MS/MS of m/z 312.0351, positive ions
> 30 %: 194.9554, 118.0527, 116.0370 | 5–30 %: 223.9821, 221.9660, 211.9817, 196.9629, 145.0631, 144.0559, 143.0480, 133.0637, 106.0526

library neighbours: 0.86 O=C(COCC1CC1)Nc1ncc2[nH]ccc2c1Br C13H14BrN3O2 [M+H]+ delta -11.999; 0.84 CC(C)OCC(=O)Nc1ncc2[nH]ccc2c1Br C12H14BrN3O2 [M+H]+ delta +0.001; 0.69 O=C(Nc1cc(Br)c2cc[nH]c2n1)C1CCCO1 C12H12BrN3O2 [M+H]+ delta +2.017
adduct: [M+H]+
neutral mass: 311.0269
formula: C12H14BrN3O2
precursor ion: C12H15BrN3O2+
rdbe: 7
smiles: CC(C)OCC(=O)Nc1cc(Br)c2cc[nH]c2n1
instrument: Bruker timsTOF Pro 2
collision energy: 60 eV
ccs: 164.3
